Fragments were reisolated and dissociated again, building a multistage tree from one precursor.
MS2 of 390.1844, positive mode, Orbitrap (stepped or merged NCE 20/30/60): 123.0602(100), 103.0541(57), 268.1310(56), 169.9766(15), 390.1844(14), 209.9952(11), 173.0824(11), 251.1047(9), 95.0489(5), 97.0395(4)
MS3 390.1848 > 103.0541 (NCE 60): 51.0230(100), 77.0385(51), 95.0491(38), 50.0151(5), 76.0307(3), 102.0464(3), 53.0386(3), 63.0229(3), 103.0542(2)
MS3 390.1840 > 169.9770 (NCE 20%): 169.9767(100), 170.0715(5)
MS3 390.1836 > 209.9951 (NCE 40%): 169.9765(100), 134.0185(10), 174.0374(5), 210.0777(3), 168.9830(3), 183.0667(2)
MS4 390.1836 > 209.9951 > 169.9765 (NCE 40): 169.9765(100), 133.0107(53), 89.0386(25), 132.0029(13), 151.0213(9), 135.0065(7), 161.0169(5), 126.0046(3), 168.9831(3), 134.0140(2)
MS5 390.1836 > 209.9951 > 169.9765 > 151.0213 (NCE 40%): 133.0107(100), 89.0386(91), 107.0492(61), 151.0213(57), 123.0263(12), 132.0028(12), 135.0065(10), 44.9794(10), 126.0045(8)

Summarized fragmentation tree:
C21H21FN7+ -(C13H14FN7)-> C8H7+
1. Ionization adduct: [M+H]+
2. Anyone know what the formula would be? C21H20FN7
3. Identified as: ilginatinib
4. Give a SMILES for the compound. CC(Nc1cc(-c2cnn(C)c2)cc(Nc2cnccn2)n1)c1ccc(F)cc1
